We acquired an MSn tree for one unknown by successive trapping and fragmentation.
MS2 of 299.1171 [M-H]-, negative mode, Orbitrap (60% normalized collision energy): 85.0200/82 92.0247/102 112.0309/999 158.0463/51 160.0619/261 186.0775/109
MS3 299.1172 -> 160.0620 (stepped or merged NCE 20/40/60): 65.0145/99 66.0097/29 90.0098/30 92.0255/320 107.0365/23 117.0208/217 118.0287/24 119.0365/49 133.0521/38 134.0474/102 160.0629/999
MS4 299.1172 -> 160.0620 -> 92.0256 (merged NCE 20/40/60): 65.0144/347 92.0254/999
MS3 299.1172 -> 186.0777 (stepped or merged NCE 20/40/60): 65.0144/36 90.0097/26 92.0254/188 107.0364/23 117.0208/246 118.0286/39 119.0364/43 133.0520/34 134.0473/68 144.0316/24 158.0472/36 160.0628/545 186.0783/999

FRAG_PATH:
C13H12FN8- -(C6H6FN3)-> C7H6N5- -(C3H4N2)-> C4H2N3-
C13H12FN8- -(C4H4FN3)-> C9H8N5-
Q: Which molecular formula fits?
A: C13H13FN8
Q: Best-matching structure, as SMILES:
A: Fc1cnc(N2CCN(c3ncnc4nc[nH]c34)CC2)nc1
